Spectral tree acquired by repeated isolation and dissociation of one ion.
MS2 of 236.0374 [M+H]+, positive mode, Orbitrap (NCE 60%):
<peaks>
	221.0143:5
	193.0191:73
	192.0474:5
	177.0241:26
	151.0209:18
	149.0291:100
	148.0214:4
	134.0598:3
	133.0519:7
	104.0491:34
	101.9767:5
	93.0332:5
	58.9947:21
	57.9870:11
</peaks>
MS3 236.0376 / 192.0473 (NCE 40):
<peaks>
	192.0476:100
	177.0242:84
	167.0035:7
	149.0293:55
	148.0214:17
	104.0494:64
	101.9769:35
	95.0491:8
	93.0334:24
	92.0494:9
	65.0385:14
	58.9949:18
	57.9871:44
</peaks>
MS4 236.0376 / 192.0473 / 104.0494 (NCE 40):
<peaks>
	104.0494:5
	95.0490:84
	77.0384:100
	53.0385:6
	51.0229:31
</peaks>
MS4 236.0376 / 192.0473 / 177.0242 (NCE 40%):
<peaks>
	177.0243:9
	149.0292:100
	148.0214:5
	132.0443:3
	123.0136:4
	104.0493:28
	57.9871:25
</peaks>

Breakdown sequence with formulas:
C11H10NO3S+, minus CO2 gives C10H10NOS+, minus CH3 gives C9H7NOS+
What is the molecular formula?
C11H9NO3S
Best-matching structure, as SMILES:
COc1ccc(-c2ncc(C(=O)O)s2)cc1
